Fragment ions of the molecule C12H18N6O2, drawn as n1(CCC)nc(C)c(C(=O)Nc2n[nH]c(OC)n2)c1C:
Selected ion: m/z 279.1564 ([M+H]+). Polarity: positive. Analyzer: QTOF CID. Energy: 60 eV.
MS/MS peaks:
{"mz_values": [65.0390,80.0500,82.0294,94.0528,95.0606,100.0383,122.0479,123.0556], "intensity_values": [32,36,79,87,102,40,187,1000]}
